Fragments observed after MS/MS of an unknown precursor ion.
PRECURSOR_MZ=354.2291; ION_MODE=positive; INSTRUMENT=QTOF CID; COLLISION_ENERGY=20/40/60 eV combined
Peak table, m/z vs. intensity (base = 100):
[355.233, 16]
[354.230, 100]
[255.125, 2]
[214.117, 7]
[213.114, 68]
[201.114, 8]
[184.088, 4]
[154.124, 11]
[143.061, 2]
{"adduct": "[M+H]+", "formula": "C20H27N5O", "smiles": "Cc1nc(-c2ccncc2)nc(NCCC(=O)N2CCCCCC2)c1C"}
